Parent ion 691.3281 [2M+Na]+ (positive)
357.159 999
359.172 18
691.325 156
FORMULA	C18H23FN2O3
FRAGMENTS	357.159 C18H23FN2NaO3+
INSTRUMENT	Bruker timsTOF Pro 2
COLLISION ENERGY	20 eV
CCS	247.9
